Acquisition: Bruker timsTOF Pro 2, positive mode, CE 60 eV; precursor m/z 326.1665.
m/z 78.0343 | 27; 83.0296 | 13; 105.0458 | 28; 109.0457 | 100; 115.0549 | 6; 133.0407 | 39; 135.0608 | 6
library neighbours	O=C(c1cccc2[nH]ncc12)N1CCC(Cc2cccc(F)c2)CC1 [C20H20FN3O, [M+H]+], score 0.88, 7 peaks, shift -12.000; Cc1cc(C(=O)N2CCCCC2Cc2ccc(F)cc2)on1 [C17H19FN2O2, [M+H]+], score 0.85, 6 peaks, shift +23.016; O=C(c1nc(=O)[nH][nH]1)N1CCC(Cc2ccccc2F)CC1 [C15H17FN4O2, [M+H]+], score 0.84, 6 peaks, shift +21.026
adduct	[M+H]+
formula	C19H20FN3O
diagnostic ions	109.0457 = fluorobenzyl
smiles	Cn1cc(C#N)cc1C(=O)N1CCC(Cc2ccc(F)cc2)CC1
